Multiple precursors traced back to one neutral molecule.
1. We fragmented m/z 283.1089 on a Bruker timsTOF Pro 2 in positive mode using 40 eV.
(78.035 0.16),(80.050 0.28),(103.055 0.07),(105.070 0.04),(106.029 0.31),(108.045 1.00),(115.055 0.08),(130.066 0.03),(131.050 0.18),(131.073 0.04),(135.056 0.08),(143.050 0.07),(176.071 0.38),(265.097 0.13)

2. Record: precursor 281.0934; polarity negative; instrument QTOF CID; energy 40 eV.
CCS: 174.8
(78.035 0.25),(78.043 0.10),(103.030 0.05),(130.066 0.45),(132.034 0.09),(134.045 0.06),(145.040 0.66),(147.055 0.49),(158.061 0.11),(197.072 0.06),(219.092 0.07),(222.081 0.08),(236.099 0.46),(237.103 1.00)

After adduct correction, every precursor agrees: 282.1016 from 283.1089 as [M+H]+, 282.1007 from 281.0934 as [M-H]-.
Formula: C16H14N2O3
Fragments: from the [M+H]+ precursor, 176.071 C10H10NO2+; 131.050 C9H7O+; 108.045 C6H6NO+; 106.029 C6H4NO+; 80.050 C5H6N+
Smiles: O=C(O)c1ccc2c(c1)CN(C(=O)c1cccnc1)CC2
Name: 2-(pyridine-3-carbonyl)-1,2,3,4-tetrahydroisoquinoline-7-carboxylic acid
